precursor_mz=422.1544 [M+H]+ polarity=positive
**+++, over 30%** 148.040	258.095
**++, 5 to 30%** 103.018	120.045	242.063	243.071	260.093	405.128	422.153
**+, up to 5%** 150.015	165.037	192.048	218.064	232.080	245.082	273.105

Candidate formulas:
C15H22ClF6N5 (+0.8 ppm), C23H20F5NO (+1.5 ppm), C23H23N3O3S (+2.6 ppm), C10H19F4N9O5 (+6.2 ppm), C14H22F2N7O4P (+7.7 ppm); 173 CHNOPSFCl formulas within 10 ppm
Formula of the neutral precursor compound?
C23H23N3O3S
Key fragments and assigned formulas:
258.095 C15H16NOS+; 243.071 C14H13NOS+; 148.040 C8H6NO2+
Identify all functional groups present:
amide; methoxy; benzene ring; piperidine; thiazole
Structure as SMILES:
COc1ccccc1-c1csc(C2CCCN(C(=O)c3ccc(C(N)=O)cc3)C2)n1
Instrument:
Bruker timsTOF Pro 2
Energy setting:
40 eV
Collision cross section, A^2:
202.1
